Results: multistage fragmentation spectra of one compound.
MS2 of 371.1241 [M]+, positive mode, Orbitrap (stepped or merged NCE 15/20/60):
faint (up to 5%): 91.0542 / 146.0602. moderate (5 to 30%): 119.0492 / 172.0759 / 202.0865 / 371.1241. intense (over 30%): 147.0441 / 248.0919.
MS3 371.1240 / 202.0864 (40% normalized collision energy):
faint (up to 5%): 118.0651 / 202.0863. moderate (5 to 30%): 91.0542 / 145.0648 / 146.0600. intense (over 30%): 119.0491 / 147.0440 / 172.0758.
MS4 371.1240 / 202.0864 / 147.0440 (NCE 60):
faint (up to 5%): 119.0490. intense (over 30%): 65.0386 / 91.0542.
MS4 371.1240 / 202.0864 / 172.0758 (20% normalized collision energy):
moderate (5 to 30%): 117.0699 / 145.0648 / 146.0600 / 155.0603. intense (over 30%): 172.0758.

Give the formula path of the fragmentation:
C19H19N2O6+, minus C7H7NO4 gives C12H12NO2+, minus C3H5N gives C9H7O2+
C19H19N2O6+, minus C7H7NO4 gives C12H12NO2+, minus CH2O gives C11H10NO+
{"formula": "C19H19N2O6+", "smiles": "O=C(C=Cc1ccc(O)cc1)NC(CC[n+]1cccc(C(=O)O)c1)C(=O)O"}
